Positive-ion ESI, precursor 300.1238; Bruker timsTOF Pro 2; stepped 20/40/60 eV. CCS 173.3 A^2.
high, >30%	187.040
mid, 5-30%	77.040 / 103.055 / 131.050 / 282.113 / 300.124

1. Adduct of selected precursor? [M+H]+
2. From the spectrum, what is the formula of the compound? C17H17NO4
3. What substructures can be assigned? amide; alcohol; benzene ring; pyrrolidine; furan
4. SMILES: O=C(c1ccc(Oc2ccccc2)o1)N1CC(O)C2(CC2)C1
5. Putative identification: 5-(5-phenoxyfuran-2-carbonyl)-5-azaspiro[2.4]heptan-7-ol
